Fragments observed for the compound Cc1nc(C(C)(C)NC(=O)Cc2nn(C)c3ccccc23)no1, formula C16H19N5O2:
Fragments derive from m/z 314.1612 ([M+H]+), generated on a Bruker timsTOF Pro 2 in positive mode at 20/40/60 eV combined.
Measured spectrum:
• (91.0550 14.5)
• (118.0657 14.3)
• (125.0715 9.1) <C6H9N2O+>
• (142.0979 12.4) <C6H12N3O+>
• (145.0766 100.0) <C9H9N2+>
• (173.0718 32.8) <C10H9N2O+>
• (190.0979 10.1) <C10H12N3O+>
• (314.1618 11.8) <C16H20N5O2+>
CCS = 177.1
